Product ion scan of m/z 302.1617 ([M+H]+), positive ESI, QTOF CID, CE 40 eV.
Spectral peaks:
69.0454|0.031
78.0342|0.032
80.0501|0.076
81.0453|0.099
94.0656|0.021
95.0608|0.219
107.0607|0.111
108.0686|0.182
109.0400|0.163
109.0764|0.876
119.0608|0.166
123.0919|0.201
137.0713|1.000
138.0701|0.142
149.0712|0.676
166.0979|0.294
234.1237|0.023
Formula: C15H19N5O2
Smiles: Cn1nc(C(=O)NC2(c3ncc[nH]3)CCOC2)cc1C1CC1
